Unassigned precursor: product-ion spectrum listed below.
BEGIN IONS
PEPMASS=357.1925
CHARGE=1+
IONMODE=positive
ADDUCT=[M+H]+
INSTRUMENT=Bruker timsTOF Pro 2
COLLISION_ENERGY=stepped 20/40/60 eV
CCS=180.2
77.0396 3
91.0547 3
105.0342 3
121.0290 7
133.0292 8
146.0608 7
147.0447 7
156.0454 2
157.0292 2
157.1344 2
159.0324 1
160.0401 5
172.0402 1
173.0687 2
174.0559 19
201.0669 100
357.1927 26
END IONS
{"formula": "C19H24N4O3", "smiles": "Cn1cc(Oc2ccccc2C(=O)N2CCN(C3CCOC3)CC2)cn1"}
